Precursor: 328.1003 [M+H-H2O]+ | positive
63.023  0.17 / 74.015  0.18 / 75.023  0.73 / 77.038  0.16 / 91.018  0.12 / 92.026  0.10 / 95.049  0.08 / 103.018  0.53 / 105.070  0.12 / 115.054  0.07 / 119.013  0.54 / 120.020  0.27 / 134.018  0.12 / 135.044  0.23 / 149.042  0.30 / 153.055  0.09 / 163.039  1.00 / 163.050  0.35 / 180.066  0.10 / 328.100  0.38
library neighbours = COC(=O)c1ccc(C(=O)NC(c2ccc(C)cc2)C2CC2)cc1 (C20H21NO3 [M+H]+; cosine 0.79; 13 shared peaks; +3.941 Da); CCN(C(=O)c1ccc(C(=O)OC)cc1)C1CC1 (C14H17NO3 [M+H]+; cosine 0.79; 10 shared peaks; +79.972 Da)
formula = C18H19NO4S
precursor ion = C18H18NO3S+
fragments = 163.039 C9H7O3+, 119.013 C7H3O2+, 75.023 C6H3+
diagnostic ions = 77.038 = phenyl
name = methyl 4-{[(4-hydroxy-4,5,6,7-tetrahydro-1-benzothiophen-4-yl)methyl]carbamoyl}benzoate
smiles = COC(=O)c1ccc(C(=O)NCC2(O)CCCc3sccc32)cc1
instrument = Orbitrap ID-X, MSn scans merged into one pseudo-MS2
collision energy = stepped or merged NCE 20/30/40/60
